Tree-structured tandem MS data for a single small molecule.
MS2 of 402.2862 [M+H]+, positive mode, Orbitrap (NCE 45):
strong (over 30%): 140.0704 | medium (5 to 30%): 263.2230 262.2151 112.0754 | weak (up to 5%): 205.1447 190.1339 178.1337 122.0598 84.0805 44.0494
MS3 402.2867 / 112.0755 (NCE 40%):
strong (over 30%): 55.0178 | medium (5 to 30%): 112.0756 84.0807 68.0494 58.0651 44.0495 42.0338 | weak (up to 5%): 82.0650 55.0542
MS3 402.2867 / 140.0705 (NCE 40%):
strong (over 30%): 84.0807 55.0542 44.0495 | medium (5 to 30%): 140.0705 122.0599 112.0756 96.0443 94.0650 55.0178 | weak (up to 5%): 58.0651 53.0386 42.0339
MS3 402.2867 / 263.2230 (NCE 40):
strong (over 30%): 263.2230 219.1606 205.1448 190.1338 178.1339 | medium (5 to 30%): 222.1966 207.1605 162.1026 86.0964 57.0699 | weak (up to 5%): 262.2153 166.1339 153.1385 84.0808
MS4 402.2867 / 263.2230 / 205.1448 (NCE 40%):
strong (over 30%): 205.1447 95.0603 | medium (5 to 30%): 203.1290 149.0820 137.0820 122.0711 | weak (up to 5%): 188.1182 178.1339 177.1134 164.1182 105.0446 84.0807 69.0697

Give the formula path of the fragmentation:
C22H36N5O2+, minus C16H26N4O gives C6H10NO+
C22H36N5O2+, minus C15H26N4 gives C7H10NO2+
C22H36N5O2+, minus C7H9NO2 gives C15H27N4+, minus C4H10 gives C11H17N4+
- From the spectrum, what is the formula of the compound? C22H35N5O2
- Output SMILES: Cc1cc(CN(CC(C)C)C(=O)C2CCN(C)C(=O)C2)nc(N2CCCCC2)n1
